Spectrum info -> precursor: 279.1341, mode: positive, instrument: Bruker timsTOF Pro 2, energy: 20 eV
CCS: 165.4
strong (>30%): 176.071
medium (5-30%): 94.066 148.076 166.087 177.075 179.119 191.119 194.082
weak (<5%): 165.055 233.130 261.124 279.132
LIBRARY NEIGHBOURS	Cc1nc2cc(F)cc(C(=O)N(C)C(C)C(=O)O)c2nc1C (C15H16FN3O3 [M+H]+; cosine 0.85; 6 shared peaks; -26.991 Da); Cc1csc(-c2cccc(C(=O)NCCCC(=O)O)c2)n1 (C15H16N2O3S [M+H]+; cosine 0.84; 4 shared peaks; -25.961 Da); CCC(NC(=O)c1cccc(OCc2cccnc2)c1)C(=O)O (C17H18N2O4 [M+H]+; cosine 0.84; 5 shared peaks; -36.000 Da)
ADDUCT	[M+H]+
NEUTRAL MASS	278.1267
FORMULA	C14H18N2O4
PRECURSOR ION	C14H19N2O4+
SMILES	O=C(CN(Cc1cc(=O)c(O)co1)C1CC1)NC1CC1
